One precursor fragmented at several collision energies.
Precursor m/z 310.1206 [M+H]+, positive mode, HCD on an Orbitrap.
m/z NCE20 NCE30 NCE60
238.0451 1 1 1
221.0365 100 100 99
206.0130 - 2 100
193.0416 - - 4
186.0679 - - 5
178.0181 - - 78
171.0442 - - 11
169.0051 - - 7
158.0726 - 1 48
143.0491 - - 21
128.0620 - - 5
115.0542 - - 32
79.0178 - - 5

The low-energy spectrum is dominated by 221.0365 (C12H10ClO2+), the high-energy spectrum by 206.0130 (C11H7ClO2+).
Fragments	221.0365 C12H10ClO2+; 206.0130 C11H7ClO2+; 178.0181 C10H7ClO+; 171.0442 C11H7O2+; 143.0491 C10H7O+
Formula	C16H20ClNO3
Smiles	CCC(CO)NCc1ccc(-c2ccc(OC)c(Cl)c2)o1
Name	2-({[5-(3-chloro-4-methoxyphenyl)furan-2-yl]methyl}amino)butan-1-ol
